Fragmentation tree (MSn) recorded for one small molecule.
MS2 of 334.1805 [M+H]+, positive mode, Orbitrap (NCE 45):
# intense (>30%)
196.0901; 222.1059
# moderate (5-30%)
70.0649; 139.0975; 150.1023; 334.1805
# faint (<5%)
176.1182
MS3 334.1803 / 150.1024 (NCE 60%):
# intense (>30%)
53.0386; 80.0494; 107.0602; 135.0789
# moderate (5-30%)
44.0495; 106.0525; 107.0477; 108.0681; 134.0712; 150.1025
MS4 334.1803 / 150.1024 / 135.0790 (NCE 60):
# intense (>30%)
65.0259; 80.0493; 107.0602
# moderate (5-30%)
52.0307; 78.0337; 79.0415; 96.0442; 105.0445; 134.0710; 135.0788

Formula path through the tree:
C15H24N7S+, minus C7H12N4S gives C8H12N3+, minus CH3 gives C7H9N3+
1. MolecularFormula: C15H23N7S
2. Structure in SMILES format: CCc1cc(N2CCN(CCn3nccn3)CC2)nc(SC)n1
